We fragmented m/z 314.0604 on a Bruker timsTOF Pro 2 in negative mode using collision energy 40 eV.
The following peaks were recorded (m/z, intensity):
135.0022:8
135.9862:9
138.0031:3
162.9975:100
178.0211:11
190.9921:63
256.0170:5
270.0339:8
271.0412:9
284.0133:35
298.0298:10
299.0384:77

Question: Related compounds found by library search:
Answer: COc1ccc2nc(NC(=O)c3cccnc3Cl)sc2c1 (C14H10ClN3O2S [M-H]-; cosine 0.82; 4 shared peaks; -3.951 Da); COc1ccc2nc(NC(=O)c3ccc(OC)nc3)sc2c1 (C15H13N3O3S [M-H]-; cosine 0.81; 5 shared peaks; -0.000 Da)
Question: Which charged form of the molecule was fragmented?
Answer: [M-H]-
Question: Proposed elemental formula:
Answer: C15H13N3O3S
Question: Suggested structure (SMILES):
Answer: COc1ccc(C(=O)Nc2nc3c(OC)cccc3s2)cn1
